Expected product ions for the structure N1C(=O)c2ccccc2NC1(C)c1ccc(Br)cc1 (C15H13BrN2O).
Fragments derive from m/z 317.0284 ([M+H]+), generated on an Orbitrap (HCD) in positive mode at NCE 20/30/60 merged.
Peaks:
317.029 <10>
300.002 <100>
221.083 <5>
220.076 <9>
204.081 <4>
193.089 <6>
180.057 <47>
152.062 <17>
144.044 <3>
116.049 <2>
